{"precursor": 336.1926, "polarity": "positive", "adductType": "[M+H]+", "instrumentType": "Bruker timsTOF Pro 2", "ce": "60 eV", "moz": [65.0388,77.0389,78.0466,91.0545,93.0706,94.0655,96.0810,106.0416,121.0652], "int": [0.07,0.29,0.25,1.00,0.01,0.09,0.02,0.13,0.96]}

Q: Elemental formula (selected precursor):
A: C17H26N3O4+
Q: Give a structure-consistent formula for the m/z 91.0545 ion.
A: C7H7+
Q: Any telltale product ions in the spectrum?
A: 91.0545 = benzyl/tropylium, 77.0389 = phenyl
Q: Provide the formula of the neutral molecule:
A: C17H25N3O4
Q: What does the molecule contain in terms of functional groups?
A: amide, methoxy, tertiary amine, benzene ring, piperidine
Q: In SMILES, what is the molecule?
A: O(CC(=O)NC1CCN(CC(N)=O)CC1)Cc1cccc(OC)c1
Q: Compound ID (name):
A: N-[1-(carbamoylmethyl)piperidin-4-yl]-2-[(3-methoxyphenyl)methoxy]acetamide
